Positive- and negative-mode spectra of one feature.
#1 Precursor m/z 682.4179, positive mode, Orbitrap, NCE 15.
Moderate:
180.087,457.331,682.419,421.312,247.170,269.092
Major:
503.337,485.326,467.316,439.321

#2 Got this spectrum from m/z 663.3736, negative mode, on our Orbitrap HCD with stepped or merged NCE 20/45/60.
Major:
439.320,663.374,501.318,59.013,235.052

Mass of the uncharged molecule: 664.3841 from 682.4179 as [M+NH4]+, 664.3809 from 663.3736 as [M-H]-.
- Best-fit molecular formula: C36H56O11
- Write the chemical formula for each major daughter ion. from the [M-H]- precursor, 439.320 C29H43O3-, 59.013 C2H3O2-
- What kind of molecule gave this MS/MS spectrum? Lipids and lipid-like molecules > Prenol lipids > Triterpenoids
- What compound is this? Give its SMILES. CC1(C)CCC2(C(=O)OC3OC(CO)C(O)C(O)C3O)CCC3(C)C(=CCC4C5(C)CCC(O)C(C)(C(=O)O)C5CCC43C)C2C1O
- Compound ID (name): Ilexhainanoside D
- Source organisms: Ilex hainanensis
